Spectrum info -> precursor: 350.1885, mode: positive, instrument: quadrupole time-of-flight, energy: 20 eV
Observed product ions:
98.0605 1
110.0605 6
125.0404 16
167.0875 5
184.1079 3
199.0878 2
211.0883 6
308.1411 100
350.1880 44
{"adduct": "[M+H]+", "neutral_mass": "349.1802", "precursor_ion": "C18H25FN3O3+", "fragments": "308.1411 C15H19FN3O3+; 211.0883 C10H12FN2O2+; 184.1079 C8H14N3O2+; 167.0875 C10H12FO+; 125.0404 C7H6FO+; 110.0605 C6H8NO+", "formula": "C18H24FN3O3", "rdbe": "8", "groups": "urea, benzene ring, aryl fluoride", "smiles": "Cc1noc(C)c1CN(C)C(=O)NCc1ccc(OC(C)C)c(F)c1"}
